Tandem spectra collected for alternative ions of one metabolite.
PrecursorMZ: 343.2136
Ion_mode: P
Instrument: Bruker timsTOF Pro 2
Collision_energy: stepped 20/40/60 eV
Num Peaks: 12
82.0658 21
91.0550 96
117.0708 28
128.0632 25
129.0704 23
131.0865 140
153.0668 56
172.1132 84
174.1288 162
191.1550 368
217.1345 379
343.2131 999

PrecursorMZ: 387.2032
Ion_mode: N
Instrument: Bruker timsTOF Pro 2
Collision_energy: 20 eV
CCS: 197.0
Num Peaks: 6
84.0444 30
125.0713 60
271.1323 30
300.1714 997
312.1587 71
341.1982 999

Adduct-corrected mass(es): 342.2063 from 343.2136 as [M+H]+, 342.2050 from 387.2032 as [M+HCOO]-.
FORMULA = C19H26N4O2
FRAGMENTS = from the [M+H]+ precursor, 217.1345 C13H17N2O+, 191.1550 C12H19N2+, 174.1288 C12H16N+, 131.0865 C10H11+, 91.0550 C7H7+
SMILES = CCc1onc(C)c1NC(=O)NCC1CN(C)CC1c1ccccc1
